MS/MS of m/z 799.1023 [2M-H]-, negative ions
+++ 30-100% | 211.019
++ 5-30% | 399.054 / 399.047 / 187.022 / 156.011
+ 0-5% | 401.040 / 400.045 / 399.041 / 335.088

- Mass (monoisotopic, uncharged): 400.0551
- Assigned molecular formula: C19H16N2O4S2
- Calculated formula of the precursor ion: C38H31N4O8S4-
- Major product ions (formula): 187.022 C11H7OS-, 156.011 C6H6NO2S-
- Contained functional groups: amide; sulfonamide; benzene ring; thiophene
- Write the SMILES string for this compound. NS(=O)(=O)c1ccc(CNC(=O)c2cc3c(s2)-c2ccccc2OC3)cc1
- MS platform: Bruker timsTOF Pro 2
- CE: 60 eV
- Collision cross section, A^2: 273.8
